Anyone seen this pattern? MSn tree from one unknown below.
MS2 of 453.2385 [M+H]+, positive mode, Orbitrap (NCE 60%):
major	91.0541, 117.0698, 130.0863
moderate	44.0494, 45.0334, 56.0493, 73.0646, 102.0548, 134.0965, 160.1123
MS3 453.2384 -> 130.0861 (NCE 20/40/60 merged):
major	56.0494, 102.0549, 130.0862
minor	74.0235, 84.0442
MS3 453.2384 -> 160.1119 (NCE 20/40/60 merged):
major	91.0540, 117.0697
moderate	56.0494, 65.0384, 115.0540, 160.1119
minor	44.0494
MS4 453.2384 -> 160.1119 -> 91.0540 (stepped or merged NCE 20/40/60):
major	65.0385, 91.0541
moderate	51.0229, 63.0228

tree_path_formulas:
C26H33N2O5+ -(C20H21NO3)-> C6H12NO2+
C26H33N2O5+ -(C15H19NO5)-> C11H14N+ -(C4H7N)-> C7H7+
Question: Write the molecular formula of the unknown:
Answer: C26H32N2O5
Question: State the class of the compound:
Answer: Peptoid-peptide hybrids
Question: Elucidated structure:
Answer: CCOC(=O)C(CCc1ccccc1)NC(C)C(=O)N(CC(=O)O)C1Cc2ccccc2C1
Question: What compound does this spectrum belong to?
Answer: Delapril
